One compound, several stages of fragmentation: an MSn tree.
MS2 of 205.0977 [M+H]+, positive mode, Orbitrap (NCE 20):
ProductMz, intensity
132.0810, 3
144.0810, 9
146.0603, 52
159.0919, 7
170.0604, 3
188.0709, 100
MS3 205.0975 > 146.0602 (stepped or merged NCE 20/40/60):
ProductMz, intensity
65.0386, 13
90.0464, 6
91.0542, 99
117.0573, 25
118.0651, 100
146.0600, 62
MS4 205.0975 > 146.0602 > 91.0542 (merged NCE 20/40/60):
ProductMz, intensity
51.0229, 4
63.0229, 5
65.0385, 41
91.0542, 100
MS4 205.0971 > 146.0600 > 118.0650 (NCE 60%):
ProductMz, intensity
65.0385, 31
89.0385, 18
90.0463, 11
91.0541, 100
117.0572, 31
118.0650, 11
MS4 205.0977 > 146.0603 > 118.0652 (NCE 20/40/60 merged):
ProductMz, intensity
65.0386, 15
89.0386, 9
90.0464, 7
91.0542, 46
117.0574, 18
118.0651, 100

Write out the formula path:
C11H13N2O2+ -(C2H5NO)-> C9H8NO+ -(C2HNO)-> C7H7+
C11H13N2O2+ -(C2H5NO)-> C9H8NO+ -(CO)-> C8H8N+
C11H13N2O2+ -(C2H5NO)-> C9H8NO+ -(CO)-> C8H8N+
1. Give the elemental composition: C11H12N2O2
2. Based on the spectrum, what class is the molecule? Indolyl carboxylic acids and derivatives
3. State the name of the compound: tryptophan
4. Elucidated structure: NC(Cc1c[nH]c2ccccc12)C(=O)O
5. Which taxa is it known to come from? Atractylodes lancea, Solanum lycopersicum, Caenorhabditis elegans, Pisum sativum, among others
